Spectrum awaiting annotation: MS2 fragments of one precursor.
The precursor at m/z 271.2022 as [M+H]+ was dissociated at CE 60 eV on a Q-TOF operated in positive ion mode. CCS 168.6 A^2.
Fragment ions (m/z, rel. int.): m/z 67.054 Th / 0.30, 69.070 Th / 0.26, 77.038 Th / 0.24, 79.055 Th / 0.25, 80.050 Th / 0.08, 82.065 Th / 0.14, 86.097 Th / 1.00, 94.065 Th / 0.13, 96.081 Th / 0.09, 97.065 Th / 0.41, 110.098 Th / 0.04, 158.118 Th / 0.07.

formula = C14H26N2O3
smiles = C1CC2(CCO1)CN(C(=O)C(N)CCCC)CCO2
